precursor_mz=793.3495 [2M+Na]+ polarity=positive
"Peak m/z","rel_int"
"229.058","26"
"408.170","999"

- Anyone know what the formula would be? C21H24FN3O3
- Total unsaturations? 11
- Annotated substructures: amide, urea, benzene ring, pyrrolidine, aryl fluoride
- Give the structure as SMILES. NC(=O)COc1cccc(CNC(=O)N2CCC(Cc3ccc(F)cc3)C2)c1
- MS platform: Bruker timsTOF Pro 2
- Which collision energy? stepped 20/40/60 eV
- CCS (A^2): 268.0
